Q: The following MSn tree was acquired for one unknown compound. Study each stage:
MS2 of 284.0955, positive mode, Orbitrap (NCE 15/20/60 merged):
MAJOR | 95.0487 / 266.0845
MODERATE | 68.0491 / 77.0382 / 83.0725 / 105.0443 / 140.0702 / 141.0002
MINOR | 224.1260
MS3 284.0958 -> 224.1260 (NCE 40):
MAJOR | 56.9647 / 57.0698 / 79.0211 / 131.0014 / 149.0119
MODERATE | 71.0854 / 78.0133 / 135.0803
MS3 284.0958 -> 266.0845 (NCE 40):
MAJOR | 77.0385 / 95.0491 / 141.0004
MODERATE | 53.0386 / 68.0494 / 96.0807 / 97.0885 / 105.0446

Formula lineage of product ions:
C13H18NO4S+ -(H2O)-> C13H16NO3S+
1. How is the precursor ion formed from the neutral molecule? [M+H]+
2. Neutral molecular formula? C13H17NO4S
3. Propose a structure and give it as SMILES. O=C(O)CC1CCCN(S(=O)(=O)c2ccccc2)C1
